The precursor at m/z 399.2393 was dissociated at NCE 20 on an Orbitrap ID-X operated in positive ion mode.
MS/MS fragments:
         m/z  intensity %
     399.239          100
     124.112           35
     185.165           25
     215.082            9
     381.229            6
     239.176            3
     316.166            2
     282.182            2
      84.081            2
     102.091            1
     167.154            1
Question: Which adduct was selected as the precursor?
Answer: [M+H]+
Question: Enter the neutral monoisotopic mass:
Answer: 398.2318
Question: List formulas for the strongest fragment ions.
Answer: 215.082 C12H11N2O2+; 185.165 C10H21N2O+; 124.112 C8H14N+
Question: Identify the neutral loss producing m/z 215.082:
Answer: C10H20N2O
Question: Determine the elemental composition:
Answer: C22H30N4O3
Question: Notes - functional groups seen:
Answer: amide; alcohol; tertiary amine; benzene ring; indole; piperidine; pyrrolidine
Question: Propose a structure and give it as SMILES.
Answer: CC1(O)CCN(C2CCN(C(=O)CCNC(=O)c3cc4ccccc4[nH]3)CC2)C1
